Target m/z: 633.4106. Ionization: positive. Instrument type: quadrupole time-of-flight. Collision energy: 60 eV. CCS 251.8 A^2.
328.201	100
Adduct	[2M+Na]+
Formula	C17H27N3O2
